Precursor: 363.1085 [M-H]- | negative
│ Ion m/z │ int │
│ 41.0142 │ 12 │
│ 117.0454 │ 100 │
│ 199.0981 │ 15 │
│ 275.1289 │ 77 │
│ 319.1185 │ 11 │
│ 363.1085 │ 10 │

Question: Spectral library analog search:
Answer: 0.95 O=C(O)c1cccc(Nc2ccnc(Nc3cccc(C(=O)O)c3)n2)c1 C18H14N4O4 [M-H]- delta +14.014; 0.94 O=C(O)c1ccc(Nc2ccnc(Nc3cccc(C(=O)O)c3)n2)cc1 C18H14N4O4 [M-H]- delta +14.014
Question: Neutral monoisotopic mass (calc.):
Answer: 364.1172
Question: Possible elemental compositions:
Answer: C14H16F4N4O3 (-0.2 ppm), C19H19ClF2N2O (+1.0 ppm), C19H16N4O4 (-3.8 ppm), C22H18ClFN2 (+4.2 ppm); 59 CHNOPSFCl formulas within 5 ppm
Question: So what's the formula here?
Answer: C19H16N4O4
Question: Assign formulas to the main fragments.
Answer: 319.1185 C18H15N4O2-; 275.1289 C17H15N4-
Question: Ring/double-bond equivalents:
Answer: 14
Question: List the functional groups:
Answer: carboxylic acid, aniline nitrogen, benzene ring, pyrimidine
Question: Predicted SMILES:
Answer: OC(=O)c1ccccc1Nc1cc(C)nc(Nc2cccc(C(=O)O)c2)n1
Question: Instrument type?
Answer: Orbitrap ID-X, MSn scans merged into one pseudo-MS2
Question: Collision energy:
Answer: NCE 20/30/40/60 merged
